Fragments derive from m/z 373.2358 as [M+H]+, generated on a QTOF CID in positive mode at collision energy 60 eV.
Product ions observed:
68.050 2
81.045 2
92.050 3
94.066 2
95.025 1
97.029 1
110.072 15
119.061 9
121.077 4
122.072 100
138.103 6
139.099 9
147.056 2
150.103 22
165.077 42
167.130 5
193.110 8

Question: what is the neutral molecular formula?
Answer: C19H28N6O2
Question: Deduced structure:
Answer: CC(C)n1nccc1C1OCCC1C(=O)NCc1nnc(C2CCC2)n1C
